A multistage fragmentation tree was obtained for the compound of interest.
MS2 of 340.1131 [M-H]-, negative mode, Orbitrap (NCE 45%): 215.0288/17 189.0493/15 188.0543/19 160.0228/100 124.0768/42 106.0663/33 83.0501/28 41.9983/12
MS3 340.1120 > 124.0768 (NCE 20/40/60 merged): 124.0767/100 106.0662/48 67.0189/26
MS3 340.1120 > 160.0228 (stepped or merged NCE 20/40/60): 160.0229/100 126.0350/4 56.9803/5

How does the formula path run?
C18H18N3O2S- -(C11H8N2OS)-> C7H10NO-
C18H18N3O2S- -(C9H12N2O2)-> C9H6NS-
1. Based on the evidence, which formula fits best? C18H19N3O2S
2. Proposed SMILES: Cc1noc(C)c1CCC(=O)NCc1cccnc1-c1cccs1
